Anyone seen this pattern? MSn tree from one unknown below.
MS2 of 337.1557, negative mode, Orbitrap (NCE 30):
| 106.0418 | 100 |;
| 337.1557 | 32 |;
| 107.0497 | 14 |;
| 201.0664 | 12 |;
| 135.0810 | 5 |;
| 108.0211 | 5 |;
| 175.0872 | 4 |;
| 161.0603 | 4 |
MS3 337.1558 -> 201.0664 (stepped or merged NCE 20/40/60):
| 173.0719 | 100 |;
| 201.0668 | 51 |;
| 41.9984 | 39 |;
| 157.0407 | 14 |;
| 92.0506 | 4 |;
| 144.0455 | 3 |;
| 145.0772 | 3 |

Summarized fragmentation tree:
C20H21N2O3- -(C9H12O)-> C11H9N2O2-
adduct: [M-H]-
formula: C20H22N2O3
name: 2-(4-ethoxyphenyl)-N-[3-(2-oxopyrrolidin-1-yl)phenyl]acetamide
smiles: O=C1CCCN1c1cccc(NC(=O)Cc2ccc(OCC)cc2)c1
